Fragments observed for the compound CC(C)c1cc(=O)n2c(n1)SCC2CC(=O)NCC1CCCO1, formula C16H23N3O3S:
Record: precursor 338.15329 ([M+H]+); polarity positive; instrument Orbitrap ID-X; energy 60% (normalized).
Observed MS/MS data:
43.01785 / 17.0, 57.06982 / 11.9, 67.05411 / 27.8, 84.04427 / 100.0, 85.06466 / 48.4, 150.09130 / 67.0, 154.03203 / 13.1, 168.10196 / 55.6, 176.09449 / 8.0, 195.05868 / 10.9, 209.07442 / 85.0, 237.06934 / 17.5
